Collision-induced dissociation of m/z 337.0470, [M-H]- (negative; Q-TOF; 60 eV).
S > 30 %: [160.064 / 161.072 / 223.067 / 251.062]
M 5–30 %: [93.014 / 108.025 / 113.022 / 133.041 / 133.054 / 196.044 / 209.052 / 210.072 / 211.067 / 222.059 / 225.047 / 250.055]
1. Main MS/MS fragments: 161.072 C9H9N2O-, 160.064 C9H8N2O-, 133.041 C7H5N2O-, 113.022 C6H3F2-, 93.014 C6H2F-
2. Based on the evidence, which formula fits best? C15H12F2N2O3S
3. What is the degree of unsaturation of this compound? 10
4. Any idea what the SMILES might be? O=C1CCc2cc(NS(=O)(=O)c3ccc(F)cc3F)ccc2N1
5. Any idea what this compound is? 2,4-difluoro-N-(2-oxo-1,2,3,4-tetrahydroquinolin-6-yl)benzene-1-sulfonamide
